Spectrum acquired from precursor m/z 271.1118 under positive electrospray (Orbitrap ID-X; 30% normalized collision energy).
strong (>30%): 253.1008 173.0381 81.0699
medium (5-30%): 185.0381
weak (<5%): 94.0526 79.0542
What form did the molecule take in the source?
[M+H]+
Molecule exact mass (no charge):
270.1038
Candidate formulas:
C20H14O (+0.2 ppm), C9H19FN2O4S (-1.6 ppm), C12H18N2O3S (+2.6 ppm); 14 CHNOPSFCl formulas within 5 ppm
Neutral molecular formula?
C12H18N2O3S
Neutral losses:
H2O (water) to 253.1008
Functional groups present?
sulfone; alcohol; pyridine
In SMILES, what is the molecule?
CS(=O)(=O)c1ccc(NCC2(O)CCCC2)nc1
